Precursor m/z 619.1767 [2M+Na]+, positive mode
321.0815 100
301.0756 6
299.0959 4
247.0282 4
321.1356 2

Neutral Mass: 298.0929
Formula: C14H13F3N2O2
Groups: amide; benzene ring; aryl fluoride
Smiles: CC(C)(CF)NC(=O)c1cc(-c2c(F)cccc2F)no1
Name: 3-(2,6-difluorophenyl)-N-(1-fluoro-2-methylpropan-2-yl)-1,2-oxazole-5-carboxamide
Instrument: Bruker timsTOF Pro 2
Collision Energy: 40 eV
Ccs: 234.0
